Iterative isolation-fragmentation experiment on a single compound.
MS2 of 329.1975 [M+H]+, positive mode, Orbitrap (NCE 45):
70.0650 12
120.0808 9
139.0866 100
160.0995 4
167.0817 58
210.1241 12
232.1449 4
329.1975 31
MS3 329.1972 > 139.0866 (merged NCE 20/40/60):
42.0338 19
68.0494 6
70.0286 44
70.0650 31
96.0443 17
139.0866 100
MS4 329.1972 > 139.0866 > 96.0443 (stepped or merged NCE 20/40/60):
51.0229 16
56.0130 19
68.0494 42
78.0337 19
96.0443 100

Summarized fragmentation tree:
C18H25N4O2+ -(C11H14N2O)-> C7H11N2O+ -(C2H5N)-> C5H6NO+
{"formula": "C18H24N4O2", "name": "2-[2-(4-phenyl-1-piperazinyl)ethyl]tetrahydro-1H-pyrrolo[1,2-c]imidazole-1,3(2H)-dione", "smiles": "O=C1C2CCCN2C(=O)N1CCN1CCN(c2ccccc2)CC1"}
